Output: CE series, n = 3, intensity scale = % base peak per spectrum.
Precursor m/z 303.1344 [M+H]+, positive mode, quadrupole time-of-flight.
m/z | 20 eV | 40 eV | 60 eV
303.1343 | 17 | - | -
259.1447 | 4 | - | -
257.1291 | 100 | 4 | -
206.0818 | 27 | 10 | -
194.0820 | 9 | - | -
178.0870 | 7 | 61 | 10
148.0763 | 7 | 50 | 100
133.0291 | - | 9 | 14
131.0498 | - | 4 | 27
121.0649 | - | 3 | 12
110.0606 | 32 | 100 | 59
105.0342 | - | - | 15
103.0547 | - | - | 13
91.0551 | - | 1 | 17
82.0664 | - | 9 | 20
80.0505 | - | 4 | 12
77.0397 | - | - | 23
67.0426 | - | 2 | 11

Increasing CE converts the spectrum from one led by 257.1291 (C15H17N2O2+) to one led by 148.0763 (C9H10NO+).
FORMULA	C16H18N2O4
SMILES	CCc1cnc(CN2CCOc3ccccc3C2C(=O)O)o1
